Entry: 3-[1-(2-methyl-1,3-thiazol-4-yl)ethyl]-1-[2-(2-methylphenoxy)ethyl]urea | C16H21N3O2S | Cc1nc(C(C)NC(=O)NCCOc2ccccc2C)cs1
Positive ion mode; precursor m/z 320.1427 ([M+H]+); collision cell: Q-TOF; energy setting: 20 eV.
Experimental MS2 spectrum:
126.0379 <100> 143.0643 <27>
152.1078 <7> 169.0439 <15>
320.1438 <4>
